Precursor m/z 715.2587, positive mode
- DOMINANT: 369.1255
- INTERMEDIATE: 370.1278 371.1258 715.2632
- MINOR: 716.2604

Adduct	[2M+Na]+
Neutral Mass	346.1351
Formula	C18H22N2O3S
Precursor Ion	C36H44N4NaO6S2+
Instrument	Bruker timsTOF Pro 2
Collision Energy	20 eV
Ccs	253.6
